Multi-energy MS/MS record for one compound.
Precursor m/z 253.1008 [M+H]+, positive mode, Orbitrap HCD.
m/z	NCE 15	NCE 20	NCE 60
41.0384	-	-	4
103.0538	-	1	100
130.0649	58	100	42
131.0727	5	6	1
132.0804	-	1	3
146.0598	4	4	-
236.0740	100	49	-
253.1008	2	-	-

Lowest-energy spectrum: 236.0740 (C12H14NO2S+) on top. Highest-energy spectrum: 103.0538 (C8H7+) on top.
{"fragments": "236.0740 C12H14NO2S+, 130.0649 C9H8N+, 103.0538 C8H7+", "formula": "C12H16N2O2S", "smiles": "NC1c2ccccc2CC1NS(=O)(=O)C1CC1"}
